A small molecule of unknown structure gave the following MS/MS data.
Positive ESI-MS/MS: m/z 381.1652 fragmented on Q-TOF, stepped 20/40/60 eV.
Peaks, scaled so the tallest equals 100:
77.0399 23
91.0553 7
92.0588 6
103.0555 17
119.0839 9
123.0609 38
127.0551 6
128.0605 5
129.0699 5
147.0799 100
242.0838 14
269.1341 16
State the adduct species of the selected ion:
[M+NH4]+
Top-ranked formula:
C19H22FNO3S
Groups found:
sulfonamide; benzene ring; aryl fluoride
Output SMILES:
CC(c1ccccc1F)N(C)S(=O)(=O)CCc1ccc2c(c1)CCO2
